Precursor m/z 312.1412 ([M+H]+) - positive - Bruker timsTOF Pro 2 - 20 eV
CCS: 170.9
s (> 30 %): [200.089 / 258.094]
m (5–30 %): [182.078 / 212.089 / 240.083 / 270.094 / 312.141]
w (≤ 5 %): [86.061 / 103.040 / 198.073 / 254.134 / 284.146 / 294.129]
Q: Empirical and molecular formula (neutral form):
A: C16H19F2NO3
Q: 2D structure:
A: C1(c2ccc(F)cc2F)CN(C(=O)COCC2CC2)CCO1
